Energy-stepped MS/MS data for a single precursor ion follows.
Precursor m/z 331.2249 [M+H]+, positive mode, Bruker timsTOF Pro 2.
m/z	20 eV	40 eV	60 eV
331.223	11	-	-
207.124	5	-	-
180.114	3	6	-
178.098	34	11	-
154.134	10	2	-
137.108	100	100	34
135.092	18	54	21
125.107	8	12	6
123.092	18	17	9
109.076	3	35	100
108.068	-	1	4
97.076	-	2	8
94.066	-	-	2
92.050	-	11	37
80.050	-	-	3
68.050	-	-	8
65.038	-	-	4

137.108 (C8H13N2+) rules the low-energy spectrum, and 109.076 (C6H9N2+) rules the high-energy one.
- Interpreted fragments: 178.098 C9H12N3O+, 154.134 C8H16N3+, 137.108 C8H13N2+, 135.092 C8H11N2+, 125.107 C7H13N2+, 123.092 C7H11N2+, 109.076 C6H9N2+, 92.050 C6H6N+
- Which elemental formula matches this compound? C17H26N6O
- SMILES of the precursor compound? CCn1nc(C)c(CNC(=O)NCc2cccnc2N(C)C)c1C
